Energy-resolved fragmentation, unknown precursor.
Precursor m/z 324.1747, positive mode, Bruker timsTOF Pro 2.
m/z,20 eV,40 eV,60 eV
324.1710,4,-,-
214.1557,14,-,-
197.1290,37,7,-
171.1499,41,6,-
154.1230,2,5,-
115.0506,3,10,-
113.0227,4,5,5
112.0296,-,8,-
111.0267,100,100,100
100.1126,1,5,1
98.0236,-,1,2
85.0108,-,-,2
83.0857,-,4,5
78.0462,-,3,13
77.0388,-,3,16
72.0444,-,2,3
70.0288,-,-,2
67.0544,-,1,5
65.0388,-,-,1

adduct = [M+H]+
formula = C16H25N3O2S
smiles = Cc1ccc(CNC(=O)NCCC(=O)NC2CCCCC2)s1
